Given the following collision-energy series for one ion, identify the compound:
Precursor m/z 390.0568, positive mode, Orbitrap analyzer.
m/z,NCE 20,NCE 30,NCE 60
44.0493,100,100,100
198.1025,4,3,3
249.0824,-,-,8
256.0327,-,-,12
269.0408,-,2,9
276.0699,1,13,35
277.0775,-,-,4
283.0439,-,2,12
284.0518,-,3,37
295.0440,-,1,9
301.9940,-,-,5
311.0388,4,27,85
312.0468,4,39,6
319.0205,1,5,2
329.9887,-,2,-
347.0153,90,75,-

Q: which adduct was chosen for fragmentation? [M+H]+
Fragment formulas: 347.0153 C17H10Cl2FN2O+; 283.0439 C16H9ClFN2+; 256.0327 C15H8ClFN+; 44.0493 C2H6N+
Formula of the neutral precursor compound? C19H14Cl2FN3O
Class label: Alkaloids and derivatives > Harmala alkaloids
Canonical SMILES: CC1Cc2c([nH]c3cc(Cl)c(F)cc23)C2(N1)C(=O)Nc1ccc(Cl)cc12
So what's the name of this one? Cipargamin
